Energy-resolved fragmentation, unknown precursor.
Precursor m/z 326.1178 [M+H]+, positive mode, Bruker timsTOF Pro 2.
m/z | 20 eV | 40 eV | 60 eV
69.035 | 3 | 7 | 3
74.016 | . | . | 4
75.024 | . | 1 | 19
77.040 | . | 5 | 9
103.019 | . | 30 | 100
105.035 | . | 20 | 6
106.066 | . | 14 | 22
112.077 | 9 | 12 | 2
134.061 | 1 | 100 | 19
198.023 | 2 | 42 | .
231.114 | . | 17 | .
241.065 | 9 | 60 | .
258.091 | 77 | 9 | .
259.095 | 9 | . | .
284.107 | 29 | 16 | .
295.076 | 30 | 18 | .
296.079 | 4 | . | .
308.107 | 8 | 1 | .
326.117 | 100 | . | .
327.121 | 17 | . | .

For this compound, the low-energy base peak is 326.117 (C14H20N3O4S+) and the high-energy base peak is 103.019 (C7H3O+).
1. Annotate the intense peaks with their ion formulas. 295.076 C13H15N2O4S+; 284.107 C12H18N3O3S+; 258.091 C10H16N3O3S+; 241.065 C10H13N2O3S+; 198.023 C8H8NO3S+; 134.061 C8H8NO+; 112.077 C6H10NO+; 106.066 C7H8N+
2. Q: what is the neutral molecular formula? C14H19N3O4S
3. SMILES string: CNC(=O)c1ccc(S(=O)(=O)N2CCNC(=O)CC2C)cc1
